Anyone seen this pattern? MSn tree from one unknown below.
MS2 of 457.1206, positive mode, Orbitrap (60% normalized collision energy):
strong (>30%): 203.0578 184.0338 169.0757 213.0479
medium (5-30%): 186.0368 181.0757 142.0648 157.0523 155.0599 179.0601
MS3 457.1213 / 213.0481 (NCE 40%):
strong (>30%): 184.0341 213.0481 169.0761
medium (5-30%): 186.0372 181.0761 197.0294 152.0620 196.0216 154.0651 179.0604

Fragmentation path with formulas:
C21H22ClN6O2S+, minus C9H13ClN4O2 gives C12H9N2S+
Ion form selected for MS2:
[M+H]+
Which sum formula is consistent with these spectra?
C21H21ClN6O2S
Candidate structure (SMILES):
CCCCc1nc(Cl)c(C(=O)OC)n1Cc1ccc(-c2ccccc2-c2nn[nH]n2)s1
